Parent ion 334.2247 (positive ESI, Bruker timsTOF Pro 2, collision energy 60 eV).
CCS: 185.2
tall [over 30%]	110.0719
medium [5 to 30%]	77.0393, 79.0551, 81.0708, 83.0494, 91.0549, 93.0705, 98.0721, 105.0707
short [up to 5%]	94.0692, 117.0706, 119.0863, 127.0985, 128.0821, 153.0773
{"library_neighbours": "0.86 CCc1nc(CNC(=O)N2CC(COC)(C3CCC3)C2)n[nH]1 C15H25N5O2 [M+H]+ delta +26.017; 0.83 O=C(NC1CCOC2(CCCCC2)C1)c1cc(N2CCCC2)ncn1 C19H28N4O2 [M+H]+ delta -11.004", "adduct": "[M+H]+", "formula": "C17H27N5O2", "fragments": "110.0719 C5H8N3+; 105.0707 C8H9+; 91.0549 C7H7+; 79.0551 C6H7+; 77.0393 C6H5+", "groups": "urea", "smiles": "CCc1nc(CNC(=O)N2CC3(CCC3)C2C2CCOCC2)n[nH]1"}
